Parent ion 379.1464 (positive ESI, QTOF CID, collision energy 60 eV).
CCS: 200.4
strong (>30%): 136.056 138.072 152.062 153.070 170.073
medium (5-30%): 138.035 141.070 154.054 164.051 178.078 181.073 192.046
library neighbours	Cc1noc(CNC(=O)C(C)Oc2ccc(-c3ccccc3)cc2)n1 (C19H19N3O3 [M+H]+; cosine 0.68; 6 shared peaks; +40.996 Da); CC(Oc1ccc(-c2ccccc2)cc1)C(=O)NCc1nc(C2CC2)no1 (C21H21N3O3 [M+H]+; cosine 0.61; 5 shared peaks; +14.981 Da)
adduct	[M+H]+
neutral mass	378.1380
candidate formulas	C22H19FN2O3 (+3.0 ppm), C17H19F5N2O2 (+6.5 ppm), C18H22N2O7 (-9.5 ppm); 122 CHNOPSFCl formulas within 10 ppm
formula	C22H19FN2O3
precursor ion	C22H20FN2O3+
smiles	CC(Oc1ccc(-c2ccccc2)cc1)C(=O)Nc1ccc(F)c(C(N)=O)c1
name	5-(2-{[1,1'-biphenyl]-4-yloxy}propanamido)-2-fluorobenzamide
